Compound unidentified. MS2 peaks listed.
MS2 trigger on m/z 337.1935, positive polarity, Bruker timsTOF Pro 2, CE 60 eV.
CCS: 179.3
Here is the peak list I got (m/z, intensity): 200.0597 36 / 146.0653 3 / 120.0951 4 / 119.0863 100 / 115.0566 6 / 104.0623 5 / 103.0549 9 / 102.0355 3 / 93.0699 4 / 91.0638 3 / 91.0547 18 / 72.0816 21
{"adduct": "[M+H]+", "neutral_mass": "336.1871", "precursor_ion": "C18H29N2O2S+", "fragments": "200.0597 C8H12N2O2S+; 119.0863 C9H11+; 104.0623 C8H8+; 103.0549 C8H7+; 93.0699 C7H9+; 91.0547 C7H7+; 72.0816 C4H10N+", "diagnostic_ions": "91.0547 = benzyl/tropylium", "formula": "C18H28N2O2S", "rdbe": "6", "groups": "amide; tertiary amine; benzene ring", "smiles": "C1CS(=O)CCN1C(C)(C)CNC(=O)Cc1cc(C)ccc1C"}
